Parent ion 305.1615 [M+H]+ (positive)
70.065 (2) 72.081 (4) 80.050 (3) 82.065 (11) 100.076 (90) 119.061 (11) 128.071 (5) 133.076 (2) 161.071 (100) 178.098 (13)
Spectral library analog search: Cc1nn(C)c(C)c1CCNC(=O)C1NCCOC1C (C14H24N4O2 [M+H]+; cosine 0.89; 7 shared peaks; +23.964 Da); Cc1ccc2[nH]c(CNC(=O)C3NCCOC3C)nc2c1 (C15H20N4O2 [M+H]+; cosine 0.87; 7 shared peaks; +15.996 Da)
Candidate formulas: C15H20N4O3 (+2.2 ppm), C13H25N2O4P (-3.2 ppm), C15H28O2S2 (+3.8 ppm), C12H24ClF3N2O (+4.3 ppm), C10H21ClN8O (+5.1 ppm); 20 CHNOPSFCl formulas within 10 ppm
Predicted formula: C15H20N4O3
Identify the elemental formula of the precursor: C15H21N4O3+
Canonical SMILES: CC1OCCNC1C(=O)NCCn1c(=O)[nH]c2ccccc21
Which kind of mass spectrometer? Bruker timsTOF Pro 2
Which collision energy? 40 eV
CCS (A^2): 168.9
